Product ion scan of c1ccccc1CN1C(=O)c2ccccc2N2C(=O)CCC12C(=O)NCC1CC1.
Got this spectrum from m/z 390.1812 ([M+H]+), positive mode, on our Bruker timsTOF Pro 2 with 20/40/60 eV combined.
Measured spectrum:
#mz, RelativeIntensity
91.055, 1000
130.066, 54
158.061, 65
173.072, 22
186.056, 365
201.067, 35
210.093, 21
276.103, 23
283.109, 180
291.114, 809
373.156, 27
390.183, 331
Collision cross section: 189.5
